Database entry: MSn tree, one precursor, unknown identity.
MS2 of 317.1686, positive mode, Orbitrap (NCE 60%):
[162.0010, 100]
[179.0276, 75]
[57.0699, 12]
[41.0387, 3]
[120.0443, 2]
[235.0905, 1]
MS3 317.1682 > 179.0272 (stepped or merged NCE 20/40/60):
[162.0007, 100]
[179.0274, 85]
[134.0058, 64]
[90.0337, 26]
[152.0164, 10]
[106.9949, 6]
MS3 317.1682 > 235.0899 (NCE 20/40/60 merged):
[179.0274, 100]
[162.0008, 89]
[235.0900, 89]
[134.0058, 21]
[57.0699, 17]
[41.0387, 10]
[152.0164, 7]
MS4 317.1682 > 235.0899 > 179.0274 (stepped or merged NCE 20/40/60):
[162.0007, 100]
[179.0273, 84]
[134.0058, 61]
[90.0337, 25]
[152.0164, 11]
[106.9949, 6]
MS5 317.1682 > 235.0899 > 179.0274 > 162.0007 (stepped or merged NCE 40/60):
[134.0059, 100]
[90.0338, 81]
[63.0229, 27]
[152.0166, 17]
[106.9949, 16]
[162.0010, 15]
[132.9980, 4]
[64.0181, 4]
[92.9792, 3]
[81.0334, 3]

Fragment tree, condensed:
C18H25N2OS+ -(C10H18)-> C8H7N2OS+
C18H25N2OS+ -(C6H10)-> C12H15N2OS+ -(C4H8)-> C8H7N2OS+ -(H3N)-> C8H4NOS+
Question: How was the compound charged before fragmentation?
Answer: [M+H]+
Question: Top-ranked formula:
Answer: C18H24N2OS
Question: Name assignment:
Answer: 2-(butylsulfanyl)-3-cyclohexylquinazolin-4(3H)-one
Question: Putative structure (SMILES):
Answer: CCCCSc1nc2ccccc2c(=O)n1C1CCCCC1
